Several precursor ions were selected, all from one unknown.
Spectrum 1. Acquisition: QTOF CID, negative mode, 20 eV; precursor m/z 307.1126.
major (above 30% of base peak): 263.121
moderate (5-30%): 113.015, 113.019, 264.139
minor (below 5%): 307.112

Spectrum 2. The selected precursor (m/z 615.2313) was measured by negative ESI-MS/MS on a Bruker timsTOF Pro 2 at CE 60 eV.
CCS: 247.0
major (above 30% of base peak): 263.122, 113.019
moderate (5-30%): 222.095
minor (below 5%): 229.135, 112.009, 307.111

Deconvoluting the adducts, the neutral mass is 308.1199 from 307.1126 as [M-H]-, 308.1193 from 615.2313 as [2M-H]-.
So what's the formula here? C15H20N2O3S
Major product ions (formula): from the [2M-H]- precursor, 263.122 C14H19N2OS-, 113.019 C4H5N2S-
What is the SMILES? O=C(O)c1csc(CNC(=O)C2CC2C2CCCCC2)n1
